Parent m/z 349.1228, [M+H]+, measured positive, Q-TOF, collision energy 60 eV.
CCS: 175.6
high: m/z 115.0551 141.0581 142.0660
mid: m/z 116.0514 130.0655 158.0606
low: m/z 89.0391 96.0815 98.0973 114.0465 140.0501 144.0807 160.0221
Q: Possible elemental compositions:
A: C13H23ClF2O6 (+1.2 ppm), C10H20N8O2S2 (+1.3 ppm), C12H23F2O7P (+1.7 ppm), C17H20N2O4S (+3.3 ppm), C13H26ClFO5S (-5.2 ppm); 93 CHNOPSFCl formulas within 10 ppm
Q: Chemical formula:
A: C17H20N2O4S
Q: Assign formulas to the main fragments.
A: 160.0221 C9H6NS+; 142.0660 C10H8N+; 130.0655 C9H8N+; 116.0514 C5H10NS+; 96.0815 C6H10N+
Q: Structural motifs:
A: carboxylic acid; sulfonamide; benzene ring; pyridine; piperidine
Q: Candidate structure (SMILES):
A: Cc1ccc2cccnc2c1S(=O)(=O)N1CCC(C(=O)O)C(C)C1
